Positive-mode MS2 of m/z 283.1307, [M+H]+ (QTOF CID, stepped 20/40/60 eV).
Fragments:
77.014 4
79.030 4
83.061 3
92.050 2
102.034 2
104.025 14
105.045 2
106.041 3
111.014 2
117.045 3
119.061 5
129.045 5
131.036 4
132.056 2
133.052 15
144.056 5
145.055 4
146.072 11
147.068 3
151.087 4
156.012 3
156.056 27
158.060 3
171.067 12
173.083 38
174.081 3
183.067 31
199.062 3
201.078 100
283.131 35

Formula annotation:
C14H14N6O
Suggested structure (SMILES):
N#Cc1nccnc1N1CCC(c2nc(C3CC3)no2)C1
